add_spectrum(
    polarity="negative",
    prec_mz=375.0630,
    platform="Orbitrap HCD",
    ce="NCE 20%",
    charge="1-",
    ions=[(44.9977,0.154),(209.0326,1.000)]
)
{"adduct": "[M+HCOO]-", "neutral_mass": "330.0650", "formula": "C14H13F3N2O2S", "rdbe": "8", "groups": "sulfone; nitrile; benzene ring; indole; trifluoromethyl", "smiles": "CC(CS(C)(=O)=O)n1ccc2c(C(F)(F)F)c(C#N)ccc21"}
